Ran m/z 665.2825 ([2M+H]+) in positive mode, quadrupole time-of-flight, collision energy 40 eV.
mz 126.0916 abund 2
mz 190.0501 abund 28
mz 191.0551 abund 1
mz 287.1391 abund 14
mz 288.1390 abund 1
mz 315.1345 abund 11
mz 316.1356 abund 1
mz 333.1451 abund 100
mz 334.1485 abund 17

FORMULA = C17H20N2O5
RDBE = 9
GROUPS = carboxylic acid, amide, lactam, benzene ring, piperidine
SMILES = CC1Oc2c(cccc2C(=O)N2CCCC(C)(C(=O)O)C2)NC1=O
NAME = 3-methyl-1-(2-methyl-3-oxo-3,4-dihydro-2H-1,4-benzoxazine-8-carbonyl)piperidine-3-carboxylic acid
